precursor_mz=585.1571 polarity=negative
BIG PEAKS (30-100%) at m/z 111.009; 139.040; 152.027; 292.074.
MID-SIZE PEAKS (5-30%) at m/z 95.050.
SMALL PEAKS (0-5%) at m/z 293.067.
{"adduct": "[2M-H]-", "formula": "C15H16ClNO3", "rdbe": "8", "smiles": "O=C(CC1(C(=O)O)CCC1)N1CCc2ccc(Cl)cc21", "instrument": "Bruker timsTOF Pro 2", "collision_energy": "stepped 20/40/60 eV", "ccs": "227.5"}
